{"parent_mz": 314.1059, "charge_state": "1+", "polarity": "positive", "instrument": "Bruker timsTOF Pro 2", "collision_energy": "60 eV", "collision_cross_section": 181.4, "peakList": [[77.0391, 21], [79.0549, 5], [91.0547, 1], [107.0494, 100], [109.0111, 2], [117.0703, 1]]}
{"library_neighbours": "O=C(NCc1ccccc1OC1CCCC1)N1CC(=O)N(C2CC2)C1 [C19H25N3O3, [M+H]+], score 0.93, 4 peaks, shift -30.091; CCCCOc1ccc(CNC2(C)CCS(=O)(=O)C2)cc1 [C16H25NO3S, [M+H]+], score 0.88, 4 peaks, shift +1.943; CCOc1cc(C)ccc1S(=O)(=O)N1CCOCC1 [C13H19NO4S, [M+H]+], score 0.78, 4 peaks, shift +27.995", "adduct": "[M+H]+", "formula": "C14H19NO5S", "diagnostic_ions": "77.0391 = phenyl", "smiles": "c1cc(CNC(=O)C(C)(C)C(=O)O)ccc1S(=O)(=O)CC"}
